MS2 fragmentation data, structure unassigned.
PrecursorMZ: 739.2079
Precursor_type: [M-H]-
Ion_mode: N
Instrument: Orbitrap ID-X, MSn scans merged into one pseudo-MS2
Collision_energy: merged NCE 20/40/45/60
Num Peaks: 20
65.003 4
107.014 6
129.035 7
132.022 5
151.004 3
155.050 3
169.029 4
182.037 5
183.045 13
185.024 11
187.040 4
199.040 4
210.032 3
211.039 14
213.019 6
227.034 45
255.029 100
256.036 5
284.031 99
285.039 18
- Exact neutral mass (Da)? 740.2164
- Determine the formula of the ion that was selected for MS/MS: C33H39O19-
- Major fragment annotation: 285.039 C15H9O6-, 284.031 C15H8O6-, 256.036 C14H8O5-, 255.029 C14H7O5-, 151.004 C7H3O4-, 132.022 C8H4O2-, 107.014 C6H3O2-, 65.003 C4HO-
- m/z 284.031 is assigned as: C15H8O6-
- Fragment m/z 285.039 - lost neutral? C18H30O13
- Which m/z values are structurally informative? 151.004 = flavonoid A-ring RDA ion (1,3A-)
- What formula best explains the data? C33H40O19
- Hydrogen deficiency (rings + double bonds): 14
- Superclass/class: Phenylpropanoids and polyketides > Flavonoids > Flavonoid glycosides
- NPClassifier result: Shikimates and Phenylpropanoids > Flavonoids
- Which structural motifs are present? phenol; alcohol; glycoside; benzene ring
- SMILES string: C1(OC2C(Oc3c(-c4ccc(O)cc4)oc4cc(O)cc(O)c4c3=O)OC(COC3OC(C)C(O)C(O)C3O)C(O)C2O)OC(C)C(O)C(O)C1O
- Exam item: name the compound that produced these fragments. Clitorin
- Reported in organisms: Lysimachia nummularia, Lysimachia fortunei, among others
